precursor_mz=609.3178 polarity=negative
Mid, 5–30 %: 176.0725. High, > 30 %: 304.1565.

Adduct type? [2M-H]-
Calculate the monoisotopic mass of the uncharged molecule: 305.1627
Neutral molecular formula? C17H23NO4
Identify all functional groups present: carboxylic acid; amide; benzene ring
Candidate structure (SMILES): CCC(CC)(CNC(=O)c1ccc2c(c1)CCOC2)C(=O)O
Instrument: Bruker timsTOF Pro 2
Collision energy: 20/40/60 eV combined
CCS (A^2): 237.2
